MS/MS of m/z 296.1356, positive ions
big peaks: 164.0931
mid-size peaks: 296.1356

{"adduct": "[M+H]+", "candidate_formulas": "C12H23ClFN3S (-0.7 ppm), C12H17N5O4 (+0.9 ppm), C9H18FN5O5 (-3.0 ppm), C14H24Cl2FN (+4.5 ppm), C10H22N3O5P (-4.7 ppm); 9 CHNOPSFCl formulas within 5 ppm", "formula": "C12H17N5O4", "groups": "alcohol; imidazole; pyrimidine", "name": "n6-ethyladenosine", "smiles": "CCNc1ncnc2c1ncn2C1OC(CO)C(O)C1O", "instrument": "Orbitrap ID-X", "collision_energy": "NCE 20%"}
